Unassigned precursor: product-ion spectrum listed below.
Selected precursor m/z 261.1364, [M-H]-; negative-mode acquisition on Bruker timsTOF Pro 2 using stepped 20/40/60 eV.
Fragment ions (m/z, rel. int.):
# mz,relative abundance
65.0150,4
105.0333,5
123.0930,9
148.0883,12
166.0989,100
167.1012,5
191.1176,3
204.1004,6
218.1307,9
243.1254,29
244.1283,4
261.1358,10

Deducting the [M-H]- adduct from the precursor gives 261.1364 + 1.0073 = 262.1437 Da.
Against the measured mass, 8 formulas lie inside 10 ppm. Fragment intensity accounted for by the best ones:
C10H19FN4O3 -1.7 ppm, 66%
C13H18N4O2 +2.7 ppm, 91%
C8H19ClN8 +5.9 ppm, 61%
Since C13H18N4O2 explains more fragment intensity than any rival, it was chosen (+2.7 ppm, RDBE 7).
Explained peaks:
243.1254 C13H15N4O-, loss of water (H2O)
218.1307 C12H16N3O-, loss of isocyanic acid (CHNO)
166.0989 C8H12N3O-, loss of C5H5NO
148.0883 C8H10N3-, loss of C5H7NO2
123.0930 C7H11N2-, loss of C6H6N2O2
65.0150 C3HN2-, loss of C10H16N2O2
Pieces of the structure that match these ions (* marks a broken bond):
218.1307 *C(CC#C)NC(=O)c1cc(CC(C)C)n[nH]1
166.0989 *NC(=O)c1cc(CC(C)C)n[nH]1
123.0930 *c1cc(CC(C)C)n[nH]1
65.0150 *c1cc(*)[nH]n1
The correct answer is 2-{[3-(2-methylpropyl)-1H-pyrazol-5-yl]formamido}pent-4-ynamide, C13H18N4O2, SMILES C#CCC(NC(=O)c1cc(CC(C)C)n[nH]1)C(N)=O.
The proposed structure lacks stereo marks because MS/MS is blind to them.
